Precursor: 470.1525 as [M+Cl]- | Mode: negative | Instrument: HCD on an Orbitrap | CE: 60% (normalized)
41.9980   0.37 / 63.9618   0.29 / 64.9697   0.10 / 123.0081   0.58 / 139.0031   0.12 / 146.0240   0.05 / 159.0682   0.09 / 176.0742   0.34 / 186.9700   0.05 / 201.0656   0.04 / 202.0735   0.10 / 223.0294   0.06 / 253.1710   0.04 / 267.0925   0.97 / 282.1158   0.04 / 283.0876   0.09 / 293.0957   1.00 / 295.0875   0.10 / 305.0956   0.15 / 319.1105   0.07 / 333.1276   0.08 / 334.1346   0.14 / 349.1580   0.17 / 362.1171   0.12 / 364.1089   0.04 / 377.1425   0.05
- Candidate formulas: C21H29N3O5S (+0.7 ppm), C16H30ClN7O3S (+2.7 ppm), C26H26FNO4 (-3.4 ppm); 76 CHNOPSFCl formulas within 5 ppm
- Formula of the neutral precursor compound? C21H29N3O5S
- What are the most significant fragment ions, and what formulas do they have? 64.9697 HO2S-, 63.9618 O2S-, 41.9980 CNO-
- Substructures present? amide; methoxy; sulfonamide; benzene ring
- Proposed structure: S(=O)(=O)(NC1CCCCCC1)c1cc(-c2c(CC)noc2NC(C)=O)ccc1OC
- Annotated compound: N-{4-[3-(CYCLOHEPTYLSULFAMOYL)-4-METHOXYPHENYL]-3-ETHYL-1,2-OXAZOL-5-YL}ACETAMIDE
